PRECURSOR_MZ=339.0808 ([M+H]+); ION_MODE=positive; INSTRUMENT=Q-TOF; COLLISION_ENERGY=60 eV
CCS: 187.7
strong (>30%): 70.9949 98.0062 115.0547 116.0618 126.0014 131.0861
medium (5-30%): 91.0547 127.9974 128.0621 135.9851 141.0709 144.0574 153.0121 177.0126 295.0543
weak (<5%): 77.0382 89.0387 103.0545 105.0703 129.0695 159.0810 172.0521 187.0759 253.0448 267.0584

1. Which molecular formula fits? C18H14N2O3S
2. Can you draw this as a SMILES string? CC(C)c1cc(=O)oc2cc(Oc3ncnc4ccsc34)ccc12
3. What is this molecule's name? 4-(propan-2-yl)-7-{thieno[3,2-d]pyrimidin-4-yloxy}-2H-chromen-2-one
